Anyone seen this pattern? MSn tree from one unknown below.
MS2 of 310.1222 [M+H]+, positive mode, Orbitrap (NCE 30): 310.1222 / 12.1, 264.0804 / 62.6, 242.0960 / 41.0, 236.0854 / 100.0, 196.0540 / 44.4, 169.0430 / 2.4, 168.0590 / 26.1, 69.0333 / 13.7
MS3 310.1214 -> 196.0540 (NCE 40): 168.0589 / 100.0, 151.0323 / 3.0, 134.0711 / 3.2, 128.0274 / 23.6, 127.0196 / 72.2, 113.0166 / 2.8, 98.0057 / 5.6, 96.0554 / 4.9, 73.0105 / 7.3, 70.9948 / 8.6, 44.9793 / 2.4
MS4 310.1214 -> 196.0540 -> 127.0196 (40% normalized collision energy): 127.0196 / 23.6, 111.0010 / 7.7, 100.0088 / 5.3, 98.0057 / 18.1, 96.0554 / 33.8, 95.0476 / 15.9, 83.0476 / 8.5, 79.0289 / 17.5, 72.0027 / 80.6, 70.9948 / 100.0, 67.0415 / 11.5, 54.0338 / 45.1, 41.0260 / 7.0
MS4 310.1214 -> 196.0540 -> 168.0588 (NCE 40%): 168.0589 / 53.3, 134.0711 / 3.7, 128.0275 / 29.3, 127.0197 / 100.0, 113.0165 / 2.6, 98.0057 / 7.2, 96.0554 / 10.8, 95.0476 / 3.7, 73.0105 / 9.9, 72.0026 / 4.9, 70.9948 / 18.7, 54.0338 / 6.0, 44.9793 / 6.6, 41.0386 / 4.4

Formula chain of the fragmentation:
C14H20N3O3S+ -(C6H10O2)-> C8H10N3OS+ -(C4H5O)-> C4H5N3S+
C14H20N3O3S+ -(C6H10O2)-> C8H10N3OS+ -(CO)-> C7H10N3S+
formula	C14H19N3O3S
smiles	CCOC(=O)C(CC)Sc1ccc(NC(=O)C2CC2)nn1
